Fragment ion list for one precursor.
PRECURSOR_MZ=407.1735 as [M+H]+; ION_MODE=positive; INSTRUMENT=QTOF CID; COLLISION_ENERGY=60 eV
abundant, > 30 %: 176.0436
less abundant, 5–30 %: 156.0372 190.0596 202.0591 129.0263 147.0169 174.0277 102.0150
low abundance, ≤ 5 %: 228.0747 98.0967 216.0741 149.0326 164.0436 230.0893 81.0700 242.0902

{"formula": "C17H25F3N4O2S", "groups": "aniline nitrogen, sulfonamide, piperidine, pyrimidine, trifluoromethyl", "smiles": "FC(F)(F)c1ccnc(N2CCC(C3CCCCCN3S(C)(=O)=O)CC2)n1"}
